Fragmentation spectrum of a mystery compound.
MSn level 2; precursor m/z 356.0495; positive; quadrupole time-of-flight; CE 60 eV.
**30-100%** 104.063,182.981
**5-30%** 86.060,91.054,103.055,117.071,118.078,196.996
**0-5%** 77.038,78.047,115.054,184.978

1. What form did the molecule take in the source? [M+H]+
2. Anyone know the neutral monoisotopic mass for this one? 355.0419
3. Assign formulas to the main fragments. 182.981 C8H8Br+; 117.071 C9H9+; 104.063 C8H8+
4. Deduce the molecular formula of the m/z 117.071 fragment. C9H9+
5. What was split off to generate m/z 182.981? C7H11NO4
6. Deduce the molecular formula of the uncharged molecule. C15H18BrNO4
7. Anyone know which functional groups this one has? carboxylic acid; amide; benzene ring; morpholine; aryl bromide
8. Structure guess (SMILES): Cc1cc(CCC(=O)N2CCOC(C(=O)O)C2)ccc1Br
